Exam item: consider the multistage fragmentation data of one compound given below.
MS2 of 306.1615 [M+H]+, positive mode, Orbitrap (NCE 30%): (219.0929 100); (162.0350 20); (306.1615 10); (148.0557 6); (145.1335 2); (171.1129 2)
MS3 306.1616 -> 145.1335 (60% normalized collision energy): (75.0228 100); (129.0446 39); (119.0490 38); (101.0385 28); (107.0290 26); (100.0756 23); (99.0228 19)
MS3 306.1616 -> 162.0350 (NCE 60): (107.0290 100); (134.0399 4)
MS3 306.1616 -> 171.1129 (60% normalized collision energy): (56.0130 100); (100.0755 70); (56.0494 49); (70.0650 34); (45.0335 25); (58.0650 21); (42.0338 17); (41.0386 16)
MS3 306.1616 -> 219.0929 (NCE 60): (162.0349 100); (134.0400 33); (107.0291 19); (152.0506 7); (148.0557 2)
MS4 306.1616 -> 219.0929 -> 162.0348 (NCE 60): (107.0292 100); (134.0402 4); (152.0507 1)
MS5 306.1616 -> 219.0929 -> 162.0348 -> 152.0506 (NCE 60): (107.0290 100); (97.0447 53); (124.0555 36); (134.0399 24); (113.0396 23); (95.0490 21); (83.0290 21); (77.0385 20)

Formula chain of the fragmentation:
C16H21FN3O2+ -(C9H4FNO)-> C7H17N2O+
C16H21FN3O2+ -(C7H16N2O)-> C9H5FNO+
C16H21FN3O2+ -(C8H6FN)-> C8H15N2O2+
C16H21FN3O2+ -(C4H9NO)-> C12H12FN2O+ -(C3H7N)-> C9H5FNO+
formula: C16H20FN3O2
smiles: O=C(NCCCN1CCOCC1)c1cc2cc(F)ccc2[nH]1
